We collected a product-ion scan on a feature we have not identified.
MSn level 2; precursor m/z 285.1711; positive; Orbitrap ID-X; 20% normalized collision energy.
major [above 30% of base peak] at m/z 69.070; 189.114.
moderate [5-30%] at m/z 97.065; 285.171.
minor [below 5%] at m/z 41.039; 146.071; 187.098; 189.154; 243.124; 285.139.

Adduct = [M+H]+
Formula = C16H20N4O
Groups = amide, nitrile, pyridine, piperazine
Smiles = N#Cc1cccc(N2CCN(C(=O)C3CCCC3)CC2)n1
